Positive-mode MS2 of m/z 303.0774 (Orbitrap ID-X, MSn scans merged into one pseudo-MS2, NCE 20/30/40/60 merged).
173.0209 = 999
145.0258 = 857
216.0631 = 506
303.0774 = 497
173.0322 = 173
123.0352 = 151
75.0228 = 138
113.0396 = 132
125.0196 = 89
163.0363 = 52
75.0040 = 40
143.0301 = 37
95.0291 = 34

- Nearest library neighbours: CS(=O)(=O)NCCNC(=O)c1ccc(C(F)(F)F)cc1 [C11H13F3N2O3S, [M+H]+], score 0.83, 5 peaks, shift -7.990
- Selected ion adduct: [M+H]+
- What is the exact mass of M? 302.0701
- Formulas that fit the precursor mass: C13H13F3N2OS (+0.2 ppm), C11H15F4O3P (+2.1 ppm), C8H8F2N8O3 (+4.6 ppm); 30 CHNOPSFCl formulas within 5 ppm
- Elemental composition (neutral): C13H13F3N2OS
- Interpreted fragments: 216.0631 C10H9F3NO+; 173.0209 C8H4F3O+; 145.0258 C7H4F3+
- Contained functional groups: amide, thioether, benzene ring, trifluoromethyl
- Compound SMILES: CCSC1=NCCN1C(=O)c1ccc(C(F)(F)F)cc1
